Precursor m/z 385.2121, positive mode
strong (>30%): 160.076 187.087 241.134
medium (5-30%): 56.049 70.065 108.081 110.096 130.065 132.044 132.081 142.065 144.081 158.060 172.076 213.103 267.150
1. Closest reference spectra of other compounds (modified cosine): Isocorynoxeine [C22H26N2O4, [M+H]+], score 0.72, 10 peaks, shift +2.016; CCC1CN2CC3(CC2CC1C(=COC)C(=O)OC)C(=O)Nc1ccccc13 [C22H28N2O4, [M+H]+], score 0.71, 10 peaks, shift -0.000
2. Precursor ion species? [M+H]+
3. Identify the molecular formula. C22H28N2O4
4. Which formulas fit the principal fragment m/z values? 241.134 C15H17N2O+, 187.087 C11H11N2O+, 160.076 C10H10NO+, 132.081 C9H10N+, 108.081 C7H10N+
5. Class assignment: Organoheterocyclic compounds > Indolizidines
6. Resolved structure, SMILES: CCC1CN2CCC3(C(=O)Nc4ccccc43)C2CC1C(=COC)C(=O)OC
7. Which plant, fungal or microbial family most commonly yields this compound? Rubiaceae
8. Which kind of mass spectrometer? Orbitrap ID-X
9. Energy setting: NCE 60%
